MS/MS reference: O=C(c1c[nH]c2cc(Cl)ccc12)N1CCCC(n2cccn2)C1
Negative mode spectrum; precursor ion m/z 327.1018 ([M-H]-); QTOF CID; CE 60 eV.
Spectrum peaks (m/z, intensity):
67.0307 | 54.0 (C3H3N2-)
81.0453 | 4.2 (C4H5N2-)
149.0040 | 100.0 (C8H4ClN-)
150.1019 | 2.6 (C8H12N3-)
175.9915 | 3.8 (C9H3ClNO-)
176.9984 | 8.4
205.0178 | 7.3 (C10H6ClN2O-)
231.0330 | 7.7 (C12H8ClN2O-)
259.0620 | 3.1
Ion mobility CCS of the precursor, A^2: 178.2
